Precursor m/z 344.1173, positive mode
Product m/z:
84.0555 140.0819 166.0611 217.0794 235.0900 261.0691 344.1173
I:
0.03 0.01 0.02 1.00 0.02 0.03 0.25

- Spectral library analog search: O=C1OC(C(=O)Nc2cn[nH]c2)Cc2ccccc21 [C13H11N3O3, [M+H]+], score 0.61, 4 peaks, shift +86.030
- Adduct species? [M+H]+
- What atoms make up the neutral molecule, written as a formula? C16H17N5O2S
- Elemental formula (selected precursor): C16H18N5O2S+
- Major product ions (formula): 217.0794 C12H13N2S+
- Give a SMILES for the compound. Cc1ccc(C)c2sc(N3CC(OC(=O)c4cn(C)nn4)C3)nc12
- Which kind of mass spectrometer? Orbitrap ID-X
- CE: NCE 20%
